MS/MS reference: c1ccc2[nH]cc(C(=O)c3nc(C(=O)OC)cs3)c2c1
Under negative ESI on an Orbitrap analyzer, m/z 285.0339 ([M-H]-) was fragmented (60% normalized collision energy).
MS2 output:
65.9980   100.0, 81.9752   46.1, 82.9830   33.6, 50.0032   21.0, 141.9964   10.4, 98.9780   5.3, 82.0293   4.7, 90.9854   2.9
